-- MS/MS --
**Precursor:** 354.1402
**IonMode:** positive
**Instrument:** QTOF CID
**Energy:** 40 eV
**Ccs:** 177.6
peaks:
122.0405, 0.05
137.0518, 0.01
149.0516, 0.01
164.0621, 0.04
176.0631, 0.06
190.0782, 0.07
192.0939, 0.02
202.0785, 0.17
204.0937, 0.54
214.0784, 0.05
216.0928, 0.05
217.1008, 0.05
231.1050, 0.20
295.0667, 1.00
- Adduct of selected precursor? [M+H]+
- Monoisotopic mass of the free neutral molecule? 353.1322
- Formula: C15H20FN5O2S
- State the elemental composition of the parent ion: C15H21FN5O2S+
- Please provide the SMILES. CCN(C)S(=O)(=O)NC1CCc2nnc(-c3ccc(F)cc3)n2C1
- Compound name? ethyl({[3-(4-fluorophenyl)-5H,6H,7H,8H-[1,2,4]triazolo[4,3-a]pyridin-6-yl]sulfamoyl})methylamine
